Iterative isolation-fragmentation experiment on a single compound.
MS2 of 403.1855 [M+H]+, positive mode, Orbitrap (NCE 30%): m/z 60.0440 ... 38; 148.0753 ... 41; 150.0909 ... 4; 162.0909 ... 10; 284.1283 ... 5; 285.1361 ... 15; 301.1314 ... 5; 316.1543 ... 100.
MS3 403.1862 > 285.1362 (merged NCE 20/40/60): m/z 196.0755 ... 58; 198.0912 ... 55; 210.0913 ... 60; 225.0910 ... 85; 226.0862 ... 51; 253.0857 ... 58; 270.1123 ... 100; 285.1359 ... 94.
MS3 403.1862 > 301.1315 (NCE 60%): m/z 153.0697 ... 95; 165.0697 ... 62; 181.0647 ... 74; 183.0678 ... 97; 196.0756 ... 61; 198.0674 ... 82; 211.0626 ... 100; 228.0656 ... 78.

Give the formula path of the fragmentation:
C21H27N2O6+ -(C4H8NO3)-> C17H19NO3+
Formula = C21H26N2O6
Name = Ombrabulin
Smiles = COc1ccc(C=Cc2cc(OC)c(OC)c(OC)c2)cc1NC(=O)C(N)CO
